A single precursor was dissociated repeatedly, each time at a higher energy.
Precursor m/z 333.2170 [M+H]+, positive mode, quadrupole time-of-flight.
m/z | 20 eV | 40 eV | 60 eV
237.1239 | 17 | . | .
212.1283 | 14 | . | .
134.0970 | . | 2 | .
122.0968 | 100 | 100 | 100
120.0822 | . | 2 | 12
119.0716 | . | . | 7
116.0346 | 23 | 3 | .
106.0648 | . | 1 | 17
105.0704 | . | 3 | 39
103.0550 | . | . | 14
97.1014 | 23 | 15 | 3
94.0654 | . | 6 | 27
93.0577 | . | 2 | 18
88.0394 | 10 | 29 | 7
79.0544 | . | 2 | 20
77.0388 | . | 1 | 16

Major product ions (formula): 237.1239 C12H17N2O3+, 212.1283 C11H18NO3+, 122.0968 C8H12N+, 120.0822 C8H10N+, 116.0346 C4H6NO3+, 106.0648 C7H8N+, 105.0704 C8H9+, 103.0550 C8H7+
Which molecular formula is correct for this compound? C19H28N2O3
Candidate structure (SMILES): CCc1ccccc1NC(=O)CNC(=O)COC1CCCCC1C
Compound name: N-{[(2-ethylphenyl)carbamoyl]methyl}-2-[(2-methylcyclohexyl)oxy]acetamide
